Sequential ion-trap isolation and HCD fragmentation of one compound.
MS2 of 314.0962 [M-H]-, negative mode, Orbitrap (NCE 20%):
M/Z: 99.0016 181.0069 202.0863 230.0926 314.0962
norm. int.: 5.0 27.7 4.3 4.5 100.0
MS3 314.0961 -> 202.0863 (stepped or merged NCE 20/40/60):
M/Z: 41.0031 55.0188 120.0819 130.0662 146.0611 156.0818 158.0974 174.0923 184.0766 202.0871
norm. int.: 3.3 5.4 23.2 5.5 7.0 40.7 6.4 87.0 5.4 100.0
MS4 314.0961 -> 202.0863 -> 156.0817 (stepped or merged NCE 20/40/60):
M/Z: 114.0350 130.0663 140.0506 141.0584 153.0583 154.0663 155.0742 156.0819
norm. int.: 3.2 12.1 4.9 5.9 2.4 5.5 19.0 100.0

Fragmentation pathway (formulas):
C16H16N3O2S- -(C4H4N2S)-> C12H12NO2- -(CH2O2)-> C11H10N-
1. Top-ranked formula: C16H17N3O2S
2. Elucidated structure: C1C(=O)N(c2ccc(C)cc2C)CC1C(=O)Nc1nccs1
